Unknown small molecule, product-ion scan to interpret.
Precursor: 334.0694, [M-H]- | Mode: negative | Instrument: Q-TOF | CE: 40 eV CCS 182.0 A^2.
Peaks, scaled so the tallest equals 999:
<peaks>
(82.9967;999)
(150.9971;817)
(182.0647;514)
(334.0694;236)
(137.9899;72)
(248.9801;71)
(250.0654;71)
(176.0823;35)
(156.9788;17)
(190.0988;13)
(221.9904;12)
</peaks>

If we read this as [M-H]-, the neutral should be 334.0694 + 1.0073 = 335.0767 Da.
Of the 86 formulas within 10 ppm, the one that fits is C15H17N3O2S2 (+1.4 ppm, RDBE 9).
Consistent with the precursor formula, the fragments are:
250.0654 C11H12N3O2S-, loss of C4H4S
248.9801 C10H5N2O2S2-, loss of C5H11N
150.9971 C6H3N2OS-, loss of C9H13NOS
137.9899 C5H2N2OS-, loss of C10H14NOS
82.9967 C4H3S-, loss of C11H13N3O2S
The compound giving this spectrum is N-{4-[2-(2-methylpyrrolidin-1-yl)-2-oxoethyl]-1,3-thiazol-2-yl}thiophene-2-carboxamide, C15H17N3O2S2, SMILES CC1CCCN1C(=O)Cc1csc(NC(=O)c2cccs2)n1.
A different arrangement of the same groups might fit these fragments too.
